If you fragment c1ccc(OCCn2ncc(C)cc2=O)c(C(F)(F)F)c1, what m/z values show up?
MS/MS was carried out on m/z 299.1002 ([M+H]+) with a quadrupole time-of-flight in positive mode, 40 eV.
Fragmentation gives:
- major [> 30 %]: 137.0713 [C7H9N2O+]
- moderate [5–30 %]: 109.0763 [C6H9N2+],111.0553 [C5H7N2O+]
